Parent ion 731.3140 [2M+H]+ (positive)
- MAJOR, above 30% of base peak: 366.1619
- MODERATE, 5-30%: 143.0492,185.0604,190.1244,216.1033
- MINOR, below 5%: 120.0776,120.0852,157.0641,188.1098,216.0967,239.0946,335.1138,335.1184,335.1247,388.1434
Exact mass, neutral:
365.1540
Determine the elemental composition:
C21H20FN3O2
What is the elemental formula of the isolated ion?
C42H41F2N6O4+
What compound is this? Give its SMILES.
CN1C(=O)CCC(C(=O)NCc2cc(C#N)ccc2F)C1c1ccccc1
Instrument:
Bruker timsTOF Pro 2
CE:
20/40/60 eV combined
Collision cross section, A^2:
264.2
